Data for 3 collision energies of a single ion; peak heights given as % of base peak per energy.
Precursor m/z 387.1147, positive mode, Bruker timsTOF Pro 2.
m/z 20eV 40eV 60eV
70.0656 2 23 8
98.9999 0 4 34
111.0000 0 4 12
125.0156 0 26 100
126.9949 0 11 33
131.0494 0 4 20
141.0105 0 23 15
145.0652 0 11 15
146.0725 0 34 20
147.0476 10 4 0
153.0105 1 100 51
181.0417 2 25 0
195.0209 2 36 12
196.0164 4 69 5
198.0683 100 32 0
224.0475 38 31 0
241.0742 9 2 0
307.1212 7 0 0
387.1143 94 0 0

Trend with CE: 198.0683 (C10H13ClNO+) dominant early, 125.0156 (C7H6Cl+) dominant late.
Q: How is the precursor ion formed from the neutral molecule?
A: [M+H]+
Q: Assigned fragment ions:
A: 224.0475 C11H11ClNO2+; 198.0683 C10H13ClNO+; 196.0164 C9H7ClNO2+; 195.0209 C10H8ClO2+; 181.0417 C10H10ClO+; 153.0105 C8H6ClO+; 145.0652 C10H9O+; 141.0105 C7H6ClO+
Q: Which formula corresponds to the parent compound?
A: C17H23ClN2O4S
Q: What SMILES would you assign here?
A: CS(=O)(=O)CC1(CNC(=O)N2CCC(Oc3ccccc3Cl)C2)CC1
